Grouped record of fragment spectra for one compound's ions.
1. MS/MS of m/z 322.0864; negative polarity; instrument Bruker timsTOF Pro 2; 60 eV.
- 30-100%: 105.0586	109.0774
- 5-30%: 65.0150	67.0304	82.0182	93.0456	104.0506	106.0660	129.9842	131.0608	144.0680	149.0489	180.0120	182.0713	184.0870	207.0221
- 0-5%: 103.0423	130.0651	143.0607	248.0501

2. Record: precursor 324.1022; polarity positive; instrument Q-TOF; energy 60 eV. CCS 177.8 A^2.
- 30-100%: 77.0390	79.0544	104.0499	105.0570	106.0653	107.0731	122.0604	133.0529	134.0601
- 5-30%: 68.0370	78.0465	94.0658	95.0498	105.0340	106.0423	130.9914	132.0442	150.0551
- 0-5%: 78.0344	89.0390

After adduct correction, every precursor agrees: 323.0937 from 322.0864 as [M-H]-; 323.0949 from 324.1022 as [M+H]+.
Formula	C14H17N3O4S
Fragments	from the [M+H]+ precursor, 134.0601 C8H8NO+, 133.0529 C8H7NO+, 106.0653 C7H8N+, 104.0499 C7H6N+, 77.0390 C6H5+
Smiles	Cc1cc(NS(=O)(=O)c2cnn(C(C)C)c2)ccc1C(=O)O
